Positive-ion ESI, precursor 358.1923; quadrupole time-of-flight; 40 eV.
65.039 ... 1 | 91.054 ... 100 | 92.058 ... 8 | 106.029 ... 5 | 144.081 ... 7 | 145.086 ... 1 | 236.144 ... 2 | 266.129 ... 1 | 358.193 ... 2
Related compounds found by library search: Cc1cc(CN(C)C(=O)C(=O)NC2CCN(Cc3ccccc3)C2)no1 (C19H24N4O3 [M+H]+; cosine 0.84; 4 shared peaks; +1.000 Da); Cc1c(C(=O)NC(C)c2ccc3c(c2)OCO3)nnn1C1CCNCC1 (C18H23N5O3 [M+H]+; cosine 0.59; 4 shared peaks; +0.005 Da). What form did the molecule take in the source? [M+H]+. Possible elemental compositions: C11H26F2N7O2P (-1.0 ppm), C23H23N3O (+2.6 ppm), C13H29F2N5S2 (+5.0 ppm), C12H31N5O3S2 (-5.1 ppm); 43 CHNOPSFCl formulas within 10 ppm. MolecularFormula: C23H23N3O. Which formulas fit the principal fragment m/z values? 144.081 C10H10N+, 106.029 C6H4NO+, 91.054 C7H7+. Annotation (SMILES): c1ccncc1C(=O)NC1CN(Cc2ccccc2)CC1c1ccccc1. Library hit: N-[(3S,4R)-1-benzyl-4-phenylpyrrolidin-3-yl]pyridine-3-carboxamide.
